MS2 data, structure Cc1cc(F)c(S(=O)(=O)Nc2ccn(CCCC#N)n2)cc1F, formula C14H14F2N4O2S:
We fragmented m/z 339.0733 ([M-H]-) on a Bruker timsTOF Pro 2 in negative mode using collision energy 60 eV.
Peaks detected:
81.0337 5
82.0413 7 C3H4N3-
87.0238 2 C7H3-
107.0311 100
127.0369 86 C7H5F2-
186.0469 9
CCS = 174.2
